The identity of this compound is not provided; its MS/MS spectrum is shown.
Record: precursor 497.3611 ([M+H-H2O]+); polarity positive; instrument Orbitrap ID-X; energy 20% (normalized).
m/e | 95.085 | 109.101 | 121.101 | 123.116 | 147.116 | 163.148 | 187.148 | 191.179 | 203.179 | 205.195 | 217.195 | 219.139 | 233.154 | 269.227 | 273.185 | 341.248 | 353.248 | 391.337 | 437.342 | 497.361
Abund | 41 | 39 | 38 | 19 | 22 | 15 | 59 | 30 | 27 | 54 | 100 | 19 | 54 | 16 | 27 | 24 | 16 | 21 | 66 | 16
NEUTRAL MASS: 514.3658
PRECURSOR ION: C32H49O4+
FRAGMENTS: 437.342 C30H45O2+, 233.154 C15H21O2+, 217.195 C16H25+, 205.195 C15H25+, 187.148 C14H19+
NEUTRAL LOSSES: C2H4O2 (acetic acid) to 437.342
FORMULA: C32H50O5
RDBE: 8
CLASS: Lipids and lipid-like molecules / Prenol lipids
GROUPS: carboxylic acid; ester; alcohol
SMILES: CC(=O)OC1CCC2(C)C(CCC3(C)C2C(O)C=C2C4C(C)C(C)CCC4(C)CCC23C)C1(C)C(=O)O
NAME: 3-O-acetyl-11-hydroxy-beta-boswellic acid
